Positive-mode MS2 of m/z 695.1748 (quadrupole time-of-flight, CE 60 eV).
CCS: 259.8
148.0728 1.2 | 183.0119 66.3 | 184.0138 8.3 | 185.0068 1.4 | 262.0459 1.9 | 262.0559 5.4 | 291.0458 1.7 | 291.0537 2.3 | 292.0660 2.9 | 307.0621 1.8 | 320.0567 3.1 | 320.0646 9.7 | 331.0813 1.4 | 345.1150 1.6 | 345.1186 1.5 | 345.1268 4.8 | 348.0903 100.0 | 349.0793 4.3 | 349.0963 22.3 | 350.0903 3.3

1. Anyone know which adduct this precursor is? [2M+H]+
2. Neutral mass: 347.0827
3. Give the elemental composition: C17H17NO5S
4. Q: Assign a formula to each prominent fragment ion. 348.0903 C17H18NO5S+; 183.0119 C8H7O3S+
5. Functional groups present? amide, sulfone, benzene ring
6. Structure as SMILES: CS(=O)(=O)c1cccc(C(=O)Nc2ccc3c(c2)OCCCO3)c1
7. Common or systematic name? N-(3,4-dihydro-2H-1,5-benzodioxepin-7-yl)-3-methanesulfonylbenzamide
